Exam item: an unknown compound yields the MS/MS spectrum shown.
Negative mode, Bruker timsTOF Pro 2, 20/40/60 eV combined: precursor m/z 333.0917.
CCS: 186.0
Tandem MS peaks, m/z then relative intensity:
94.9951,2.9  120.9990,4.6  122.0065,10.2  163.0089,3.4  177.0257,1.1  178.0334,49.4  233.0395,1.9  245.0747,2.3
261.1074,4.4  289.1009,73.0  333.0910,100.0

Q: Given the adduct [M-H]-, what is the neutral mass? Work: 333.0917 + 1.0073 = 334.0990 Da.
Entry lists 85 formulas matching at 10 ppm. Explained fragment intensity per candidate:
C16H18N2O4S +0.7 ppm, 100%
C11H13F3N6O3 -3.4 ppm, 100%
C10H19N6O3PS +3.8 ppm, 100%
Spectrum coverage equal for C16H18N2O4S and C11H13F3N6O3. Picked C16H18N2O4S, +0.7 ppm, RDBE 9.
Working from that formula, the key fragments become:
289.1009 C15H17N2O2S-, loss of carbon dioxide (CO2)
261.1074 C14H17N2OS-, loss of C2O3
178.0334 C9H8NOS-, loss of C7H9NO3
122.0065 C6H4NS-, loss of C10H13NO4
120.9990 C6H3NS-, loss of C10H14NO4
Putative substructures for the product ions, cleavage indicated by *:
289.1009 *C1CCCN(C(=O)c2ccc3c(c2)NC(=O)C(C)S3)C1
178.0334 *c1ccc2c(c1)NC(=O)C(C)S2
Compound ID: 1-(2-methyl-3-oxo-3,4-dihydro-2H-1,4-benzothiazine-6-carbonyl)piperidine-3-carboxylic acid; molecular formula C16H18N2O4S; SMILES CC1Sc2ccc(C(=O)N3CCCC(C(=O)O)C3)cc2NC1=O
